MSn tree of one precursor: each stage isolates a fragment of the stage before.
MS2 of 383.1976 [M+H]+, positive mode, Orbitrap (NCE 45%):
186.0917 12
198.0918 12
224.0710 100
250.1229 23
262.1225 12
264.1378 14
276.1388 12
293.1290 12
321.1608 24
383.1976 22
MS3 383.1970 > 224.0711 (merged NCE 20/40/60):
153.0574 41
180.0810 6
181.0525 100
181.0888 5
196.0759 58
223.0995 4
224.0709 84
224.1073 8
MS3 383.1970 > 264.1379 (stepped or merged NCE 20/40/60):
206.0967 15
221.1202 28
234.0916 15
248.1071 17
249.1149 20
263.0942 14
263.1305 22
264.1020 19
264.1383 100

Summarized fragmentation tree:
C22H27N2O4+ -(C8H17NO2)-> C14H10NO2+
C22H27N2O4+ -(C4H9NO3)-> C18H18NO+
Q: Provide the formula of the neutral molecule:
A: C22H26N2O4
Q: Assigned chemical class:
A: Alkaloids and derivatives > Corynanthean-type alkaloids
Q: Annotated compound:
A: Nerbobscurine
Q: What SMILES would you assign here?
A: CC=C1CN2CCC34C(=Nc5ccc(OC)cc53)C2CC1C4(CO)C(=O)OC
